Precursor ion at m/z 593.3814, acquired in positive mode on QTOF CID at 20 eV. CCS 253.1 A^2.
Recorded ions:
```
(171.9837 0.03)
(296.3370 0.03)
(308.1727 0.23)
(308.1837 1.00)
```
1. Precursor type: [2M+Na]+
2. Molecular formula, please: C16H23N5
3. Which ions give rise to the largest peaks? 308.1837 C16H23N5Na+
